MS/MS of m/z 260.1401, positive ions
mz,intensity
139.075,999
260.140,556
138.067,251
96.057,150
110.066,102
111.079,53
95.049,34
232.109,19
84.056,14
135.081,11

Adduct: [M+H]+
Formula: C14H17N3O2
Fragments: 138.067 C6H8N3O+, 96.057 C4H6N3+, 95.049 C6H7O+
Smiles: CCc1ccccc1OCc1nnc2n1CCOC2
Instrument: Bruker timsTOF Pro 2
Collision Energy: 20/40/60 eV combined
Ccs: 162.2
